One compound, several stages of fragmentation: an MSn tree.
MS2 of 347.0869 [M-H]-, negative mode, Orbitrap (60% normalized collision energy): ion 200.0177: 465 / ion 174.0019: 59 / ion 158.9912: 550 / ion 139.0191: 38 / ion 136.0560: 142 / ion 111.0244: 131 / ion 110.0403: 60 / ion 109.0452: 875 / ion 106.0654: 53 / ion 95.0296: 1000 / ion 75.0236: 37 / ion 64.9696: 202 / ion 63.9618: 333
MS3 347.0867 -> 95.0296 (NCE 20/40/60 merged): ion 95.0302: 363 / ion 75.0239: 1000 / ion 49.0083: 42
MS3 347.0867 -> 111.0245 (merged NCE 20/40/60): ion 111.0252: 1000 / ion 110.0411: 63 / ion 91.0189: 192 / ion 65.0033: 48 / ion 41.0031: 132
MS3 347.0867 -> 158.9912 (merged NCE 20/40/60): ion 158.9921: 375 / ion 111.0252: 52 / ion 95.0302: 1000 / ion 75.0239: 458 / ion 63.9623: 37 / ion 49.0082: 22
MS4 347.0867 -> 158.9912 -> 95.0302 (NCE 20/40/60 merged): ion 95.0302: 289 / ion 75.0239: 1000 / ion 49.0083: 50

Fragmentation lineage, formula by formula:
C17H16FN2O3S- -(C11H12N2O3S)-> C6H4F-
{"formula": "C17H17FN2O3S", "name": "3-FLUORO-N-[1-(4-METHYLPHENYL)-2-OXOPYRROLIDIN-3-YL]BENZENE-1-SULFONAMIDE", "smiles": "Cc1ccc(N2CCC(NS(=O)(=O)c3cccc(F)c3)C2=O)cc1"}
